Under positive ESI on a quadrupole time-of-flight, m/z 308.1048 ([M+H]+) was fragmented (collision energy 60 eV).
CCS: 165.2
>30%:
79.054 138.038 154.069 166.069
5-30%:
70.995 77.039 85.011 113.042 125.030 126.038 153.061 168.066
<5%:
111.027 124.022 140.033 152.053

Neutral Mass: 307.0966
Formula: C12H16F3N3OS
Fragments: 166.069 C9H12NS+; 154.069 C8H12NS+; 138.038 C7H8NS+
Rdbe: 5
Name: 1-[2-(4,5,6,7-tetrahydro-1,3-benzothiazol-2-yl)ethyl]-3-(2,2,2-trifluoroethyl)urea
Smiles: O=C(NCCc1nc2c(s1)CCCC2)NCC(F)(F)F
